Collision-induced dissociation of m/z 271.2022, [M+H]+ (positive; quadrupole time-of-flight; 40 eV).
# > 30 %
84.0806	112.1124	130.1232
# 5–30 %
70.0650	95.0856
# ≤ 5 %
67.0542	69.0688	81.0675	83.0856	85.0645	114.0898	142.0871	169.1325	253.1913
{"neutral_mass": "270.1943", "formula": "C14H26N2O3", "smiles": "CC(C)(C)C(=O)NCC(=O)N1CCCCC1CCO"}
